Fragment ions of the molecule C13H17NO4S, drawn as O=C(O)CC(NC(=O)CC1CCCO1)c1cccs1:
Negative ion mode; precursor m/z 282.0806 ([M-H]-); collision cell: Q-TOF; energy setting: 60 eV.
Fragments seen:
- up to 5%: 85.0111 [C4H5S-],104.0506 [C7H6N-],186.0360
- 5 to 30%: 94.0299 [C5H4NO-],128.0713 [C6H10NO2-]
- over 30%: 82.9968 [C4H3S-],109.0114 [C6H5S-]
Ion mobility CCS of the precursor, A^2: 167.7
